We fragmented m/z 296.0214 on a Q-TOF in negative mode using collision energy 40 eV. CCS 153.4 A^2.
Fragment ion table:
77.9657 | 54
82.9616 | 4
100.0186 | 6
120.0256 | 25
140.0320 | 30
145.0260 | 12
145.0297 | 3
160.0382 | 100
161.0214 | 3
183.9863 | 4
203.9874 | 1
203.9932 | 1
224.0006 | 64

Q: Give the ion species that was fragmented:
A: [M-H]-
Q: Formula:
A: C10H10F3NO4S
Q: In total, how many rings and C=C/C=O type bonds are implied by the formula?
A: 5
Q: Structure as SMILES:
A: FC(F)(F)c1ccccc1S(=O)(=O)NCCC(=O)O
